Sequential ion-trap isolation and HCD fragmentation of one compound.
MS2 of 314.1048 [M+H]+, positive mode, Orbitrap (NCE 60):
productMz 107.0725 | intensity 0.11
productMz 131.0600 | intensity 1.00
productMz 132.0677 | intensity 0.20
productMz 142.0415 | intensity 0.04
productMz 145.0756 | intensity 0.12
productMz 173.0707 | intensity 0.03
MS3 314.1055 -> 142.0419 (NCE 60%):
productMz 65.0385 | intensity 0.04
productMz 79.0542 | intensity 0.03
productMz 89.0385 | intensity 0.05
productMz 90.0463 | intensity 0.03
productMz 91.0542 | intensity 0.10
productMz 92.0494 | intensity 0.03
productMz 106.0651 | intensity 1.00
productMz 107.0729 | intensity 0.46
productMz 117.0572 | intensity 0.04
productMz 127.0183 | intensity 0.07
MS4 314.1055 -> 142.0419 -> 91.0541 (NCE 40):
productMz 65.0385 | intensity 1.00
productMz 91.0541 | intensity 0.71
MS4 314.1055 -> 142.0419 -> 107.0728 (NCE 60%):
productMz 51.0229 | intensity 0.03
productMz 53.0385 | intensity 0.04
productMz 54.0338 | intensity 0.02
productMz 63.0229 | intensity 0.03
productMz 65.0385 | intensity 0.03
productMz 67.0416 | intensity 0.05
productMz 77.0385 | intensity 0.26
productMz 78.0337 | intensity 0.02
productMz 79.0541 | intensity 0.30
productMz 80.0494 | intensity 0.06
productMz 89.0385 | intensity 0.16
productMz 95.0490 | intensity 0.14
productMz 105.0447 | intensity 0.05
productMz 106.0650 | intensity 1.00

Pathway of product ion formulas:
C17H17ClN3O+ -(C10H8N2O)-> C7H9ClN+ -(ClH2N)-> C7H7+
C17H17ClN3O+ -(C10H8N2O)-> C7H9ClN+ -(Cl)-> C7H9N+
FORMULA: C17H16ClN3O
NAME: 3-(1H-1,3-BENZODIAZOL-5-YL)-N-(3-CHLORO-4-METHYLPHENYL)PROPANAMIDE
SMILES: Cc1ccc(NC(=O)CCc2ccc3nc[nH]c3c2)cc1Cl
